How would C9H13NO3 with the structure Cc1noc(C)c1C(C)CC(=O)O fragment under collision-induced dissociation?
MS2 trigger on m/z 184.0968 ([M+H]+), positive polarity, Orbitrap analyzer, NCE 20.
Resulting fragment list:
184.0967,100 / 124.0754,36 / 98.0597,6 / 43.0177,5 / 97.0644,5 / 142.0860,4 / 96.0804,3 / 100.0753,3
